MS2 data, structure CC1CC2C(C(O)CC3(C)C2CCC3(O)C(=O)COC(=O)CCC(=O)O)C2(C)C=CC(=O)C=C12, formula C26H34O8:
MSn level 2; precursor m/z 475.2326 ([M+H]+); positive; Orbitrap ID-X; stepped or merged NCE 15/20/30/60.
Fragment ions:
high: [101.0229	121.0643	135.0800	159.0800	161.0957	185.0957	211.1113	253.1582	303.1746	321.1847	339.1952]
